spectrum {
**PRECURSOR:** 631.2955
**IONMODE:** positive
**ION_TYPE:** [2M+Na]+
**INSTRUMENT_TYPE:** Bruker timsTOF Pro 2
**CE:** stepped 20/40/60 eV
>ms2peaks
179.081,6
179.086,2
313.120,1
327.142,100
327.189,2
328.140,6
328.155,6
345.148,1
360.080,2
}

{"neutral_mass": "304.1535", "formula": "C15H20N4O3", "fragments": "327.142 C15H20N4NaO3+, 179.081 C9H11N2O2+", "smiles": "Cc1cc(CN(C)C(=O)c2n[nH]c3c2CC(C)OC3C)no1"}
